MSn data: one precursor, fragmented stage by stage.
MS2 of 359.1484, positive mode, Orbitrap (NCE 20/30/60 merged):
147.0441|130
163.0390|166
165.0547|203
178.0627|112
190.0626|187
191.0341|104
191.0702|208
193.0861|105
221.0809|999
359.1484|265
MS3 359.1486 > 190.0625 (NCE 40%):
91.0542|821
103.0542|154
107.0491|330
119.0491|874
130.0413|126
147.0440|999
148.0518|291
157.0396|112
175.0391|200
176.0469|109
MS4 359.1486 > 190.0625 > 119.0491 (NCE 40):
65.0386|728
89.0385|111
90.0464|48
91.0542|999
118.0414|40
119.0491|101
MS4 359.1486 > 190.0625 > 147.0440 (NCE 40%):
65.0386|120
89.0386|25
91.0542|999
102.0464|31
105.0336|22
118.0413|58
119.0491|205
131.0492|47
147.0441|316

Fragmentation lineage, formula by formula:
C20H23O6+ -(C9H13O3)-> C11H10O3+ -(C3H3O2)-> C8H7O+
C20H23O6+ -(C9H13O3)-> C11H10O3+ -(C2H3O)-> C9H7O2+
Adduct: [M+H]+
Formula: C20H22O6
Name: MD2-IN-1
Smiles: COc1ccc(C(=O)C=Cc2cc(OC)c(OC)c(OC)c2)cc1OC
